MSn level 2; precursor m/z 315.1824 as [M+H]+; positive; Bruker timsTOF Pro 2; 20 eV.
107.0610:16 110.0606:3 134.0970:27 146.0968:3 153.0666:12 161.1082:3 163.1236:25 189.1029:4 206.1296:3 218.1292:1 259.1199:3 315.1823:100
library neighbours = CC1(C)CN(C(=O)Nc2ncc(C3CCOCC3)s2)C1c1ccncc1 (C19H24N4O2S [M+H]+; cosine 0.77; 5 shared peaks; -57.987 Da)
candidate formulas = C17H22N4O2 (+2.7 ppm), C16H27ClN2O2 (-3.1 ppm), C11H24F2N4O4 (-4.6 ppm), C14H23F5N2 (-9.6 ppm); 27 CHNOPSFCl formulas within 10 ppm
formula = C17H22N4O2
fragments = 189.1029 C11H13N2O+; 163.1236 C10H15N2+; 153.0666 C7H9N2O2+; 134.0970 C9H12N+; 107.0610 C6H7N2+
rdbe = 9
smiles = Cc1cc(CCNC(=O)N2CC(C)(C)C2c2ccncc2)on1
